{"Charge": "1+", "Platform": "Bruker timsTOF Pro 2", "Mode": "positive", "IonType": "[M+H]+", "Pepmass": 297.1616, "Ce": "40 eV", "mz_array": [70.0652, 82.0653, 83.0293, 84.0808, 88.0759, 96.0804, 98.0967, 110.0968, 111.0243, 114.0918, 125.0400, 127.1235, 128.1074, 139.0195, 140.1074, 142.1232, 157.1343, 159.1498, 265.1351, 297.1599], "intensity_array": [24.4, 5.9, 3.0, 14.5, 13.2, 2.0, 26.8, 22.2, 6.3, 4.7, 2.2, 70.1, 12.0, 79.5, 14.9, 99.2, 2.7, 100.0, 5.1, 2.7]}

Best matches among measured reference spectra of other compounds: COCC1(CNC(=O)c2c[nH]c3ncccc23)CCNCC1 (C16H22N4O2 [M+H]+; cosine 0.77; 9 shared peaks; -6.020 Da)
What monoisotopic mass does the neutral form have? 296.1536
Formula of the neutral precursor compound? C15H21FN2O3
Precursor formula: C15H22FN2O3+
Exercise: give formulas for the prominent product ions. 159.1498 C8H19N2O+; 142.1232 C8H16NO+; 140.1074 C8H14NO+; 139.0195 C7H4FO2+; 127.1235 C7H15N2+; 110.0968 C7H12N+; 98.0967 C6H12N+; 70.0652 C4H8N+
Which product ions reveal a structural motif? 70.0652 = pyrrolinium (proline/pyrrolidine immonium)
Deduced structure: COCCN1CCC(CNC(=O)c2cc(F)ccc2O)C1
